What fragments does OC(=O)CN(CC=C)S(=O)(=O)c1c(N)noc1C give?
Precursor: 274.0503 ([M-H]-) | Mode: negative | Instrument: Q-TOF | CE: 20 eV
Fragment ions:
97.0412 17 C4H5N2O-
111.0200 2
161.0025 100 C4H5N2O3S-
216.0450 8 C7H10N3O3S-
274.0505 3 C9H12N3O5S-
CCS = 219.9
